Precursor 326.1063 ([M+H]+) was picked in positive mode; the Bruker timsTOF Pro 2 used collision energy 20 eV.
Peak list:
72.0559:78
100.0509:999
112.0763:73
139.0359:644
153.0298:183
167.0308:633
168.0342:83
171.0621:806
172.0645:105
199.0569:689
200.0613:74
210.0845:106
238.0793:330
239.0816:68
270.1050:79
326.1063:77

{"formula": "C13H13F2N5O3", "smiles": "Fc1ccc(F)cc1C(C)(NC(=O)Cn1cnnn1)C(=O)OC"}
